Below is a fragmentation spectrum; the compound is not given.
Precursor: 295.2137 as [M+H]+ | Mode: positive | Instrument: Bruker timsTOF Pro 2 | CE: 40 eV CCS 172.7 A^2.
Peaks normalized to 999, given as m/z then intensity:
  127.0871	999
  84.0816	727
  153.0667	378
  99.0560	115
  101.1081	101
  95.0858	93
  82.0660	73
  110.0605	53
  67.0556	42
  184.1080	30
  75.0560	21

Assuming [M+H]+, what neutral mass results? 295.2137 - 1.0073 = 294.2064 Da.
Candidates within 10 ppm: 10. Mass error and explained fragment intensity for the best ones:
C8H26N10S +0.5 ppm, 52%
C15H26N4O2 +2.9 ppm, 98%
C10H27ClN8 +5.8 ppm, 47%
C8H23FN10O +8.1 ppm, 82%
Second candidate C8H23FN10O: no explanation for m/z 153.0667. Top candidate C15H26N4O2: C7H9N2O2+.
We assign C15H26N4O2, which fits the MS/MS peaks best (+2.9 ppm; RDBE = 5).
Fragments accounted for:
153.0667 C7H9N2O2+, loss of C8H18N2
127.0871 C6H11N2O+, loss of C9H16N2O
110.0605 C6H8NO+, loss of C9H19N3O
101.1081 C5H13N2+, loss of C10H14N2O2
99.0560 C4H7N2O+, loss of C11H20N2O
95.0858 C7H11+, loss of C8H16N4O2
84.0816 C5H10N+, loss of C10H17N3O2; tetrahydropyridinium (piperidine type)
82.0660 C5H8N+, loss of C10H19N3O2
67.0556 C5H7+, loss of C10H20N4O2
Everything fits N-[(cyclohex-1-en-1-yl)methyl]-4-[(methylcarbamoyl)amino]piperidine-1-carboxamide, C15H26N4O2, SMILES CNC(=O)NC1CCN(C(=O)NCC2=CCCCC2)CC1.
